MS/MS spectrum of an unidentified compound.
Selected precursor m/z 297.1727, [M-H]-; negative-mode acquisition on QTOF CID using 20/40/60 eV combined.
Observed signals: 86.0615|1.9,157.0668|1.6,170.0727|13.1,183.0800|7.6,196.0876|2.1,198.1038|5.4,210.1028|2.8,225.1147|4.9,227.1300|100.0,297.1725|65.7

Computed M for [M-H]-: 297.1727 + 1.0073 = 298.1800
Considering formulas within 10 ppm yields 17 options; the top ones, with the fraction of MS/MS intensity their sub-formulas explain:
C17H22N4O +2.1 ppm, 100%
C15H27N2O2P -3.5 ppm, 93%
C16H27ClN2O -4.1 ppm, 91%
C9H26N6O3S +4.2 ppm, 100%
Parsimony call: C17H22N4O (+2.1 ppm, RDBE 9) beats C9H26N6O3S, which covers the fragments equally but needs more heteroatom kinds.
Fragment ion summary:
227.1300 C13H15N4-, loss of C4H6O
225.1147 C13H13N4-, loss of C4H8O
198.1038 C12H12N3-, loss of C5H9NO
170.0727 C10H8N3-, loss of C7H13NO
Explained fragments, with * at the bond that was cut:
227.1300 *N1CCC(c2nc(-c3ccccc3)n[nH]2)CC1
225.1147 *N1CCC(c2nc(-c3ccccc3)n[nH]2)CC1
With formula C17H22N4O, the structure that explains the spectrum is CCCC(=O)N1CCC(c2nc(-c3ccccc3)n[nH]2)CC1.
